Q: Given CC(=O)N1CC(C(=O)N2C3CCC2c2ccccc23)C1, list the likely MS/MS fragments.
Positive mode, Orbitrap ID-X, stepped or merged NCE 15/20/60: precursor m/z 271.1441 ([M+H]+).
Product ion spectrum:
(55.0176,33);
(72.0441,28);
(101.0707,28);
(102.0547,35);
(114.0548,15);
(128.0617,36);
(129.0696,91);
(143.0814,100)
